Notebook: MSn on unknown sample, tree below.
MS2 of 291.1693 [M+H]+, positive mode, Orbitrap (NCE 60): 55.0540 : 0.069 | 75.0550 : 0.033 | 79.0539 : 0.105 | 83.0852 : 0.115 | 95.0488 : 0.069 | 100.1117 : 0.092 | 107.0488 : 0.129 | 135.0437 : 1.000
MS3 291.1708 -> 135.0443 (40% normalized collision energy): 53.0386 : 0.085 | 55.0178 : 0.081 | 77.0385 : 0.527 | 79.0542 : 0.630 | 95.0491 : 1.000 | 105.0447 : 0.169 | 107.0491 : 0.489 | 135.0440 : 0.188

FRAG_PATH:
C16H23N2O3+ -(C8H16N2O)-> C8H7O2+
Formula	C16H22N2O3
Smiles	Cc1ccc(O)c(C(=O)NCC(=O)NC2CCCCC2)c1
